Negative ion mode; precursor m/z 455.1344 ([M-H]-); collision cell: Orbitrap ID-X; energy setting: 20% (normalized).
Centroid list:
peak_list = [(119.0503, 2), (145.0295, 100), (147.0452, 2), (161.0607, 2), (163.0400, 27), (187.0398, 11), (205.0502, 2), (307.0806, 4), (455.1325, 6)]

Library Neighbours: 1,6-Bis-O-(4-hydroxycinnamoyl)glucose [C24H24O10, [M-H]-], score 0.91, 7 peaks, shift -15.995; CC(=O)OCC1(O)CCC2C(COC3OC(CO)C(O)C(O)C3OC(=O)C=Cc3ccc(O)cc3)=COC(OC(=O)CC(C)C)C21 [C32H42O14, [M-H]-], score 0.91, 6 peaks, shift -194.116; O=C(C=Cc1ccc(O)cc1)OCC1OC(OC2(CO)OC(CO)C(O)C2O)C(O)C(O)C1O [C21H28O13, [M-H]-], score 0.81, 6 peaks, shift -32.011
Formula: C24H24O9
Fragments: 307.0806 C15H15O7-; 187.0398 C11H7O3-; 163.0400 C9H7O3-; 145.0295 C9H5O2-
Rdbe: 13
Name: 1-O-Cinnamoyl-6-O-p-coumaroyl-b-D-glucopyranose
Smiles: O=C(C=Cc1ccc(O)cc1)OCC1OC(OC(=O)C=Cc2ccccc2)C(O)C(O)C1O
